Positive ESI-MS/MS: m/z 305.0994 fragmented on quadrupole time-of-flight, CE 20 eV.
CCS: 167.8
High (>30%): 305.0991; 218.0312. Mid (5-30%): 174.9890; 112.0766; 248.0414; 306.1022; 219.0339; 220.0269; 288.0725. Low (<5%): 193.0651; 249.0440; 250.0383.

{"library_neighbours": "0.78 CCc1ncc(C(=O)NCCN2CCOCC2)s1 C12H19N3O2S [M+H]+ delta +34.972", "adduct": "[M+H]+", "neutral_mass": "304.0915", "formula": "C12H20N2O3S2", "precursor_ion": "C12H21N2O3S2+", "fragments": "288.0725 C12H18NO3S2+, 248.0414 C9H14NO3S2+, 218.0312 C8H12NO2S2+, 193.0651 C6H13N2O3S+, 174.9890 C6H7O2S2+, 112.0766 C6H10NO+", "smiles": "Cc1cc(S(=O)(=O)N2CCOC(C(C)N)C2)sc1C"}
